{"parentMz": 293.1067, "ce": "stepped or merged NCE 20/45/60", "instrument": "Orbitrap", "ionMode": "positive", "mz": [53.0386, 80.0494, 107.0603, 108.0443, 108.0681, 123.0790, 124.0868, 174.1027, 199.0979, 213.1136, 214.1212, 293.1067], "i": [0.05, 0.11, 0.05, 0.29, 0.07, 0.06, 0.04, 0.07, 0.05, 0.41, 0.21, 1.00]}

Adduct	[M+H]+
Formula	C13H16N4O2S
Fragments	214.1212 C12H14N4+, 213.1136 C12H13N4+, 80.0494 C5H6N+
Groups	sulfone, pyridine, pyrimidine
Smiles	CCc1cc(NCc2ccc(S(C)(=O)=O)nc2)ncn1
